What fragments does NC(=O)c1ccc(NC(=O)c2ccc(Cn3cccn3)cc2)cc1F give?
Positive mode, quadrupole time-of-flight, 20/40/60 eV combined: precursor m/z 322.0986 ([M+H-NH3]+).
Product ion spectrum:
+++ over 30%: 157.076 [C10H9N2+]	185.071 [C11H9N2O+]. ++ 5 to 30%: 77.038 [C6H5+]	79.028 [C4H3N2+]	89.038 [C7H5+]	105.034 [C7H5O+]	130.065	322.097 [C18H13FN3O2+]. + up to 5%: 103.053 [C8H7+]	107.023	107.026	139.017	139.020	156.067 [C10H8N2+].
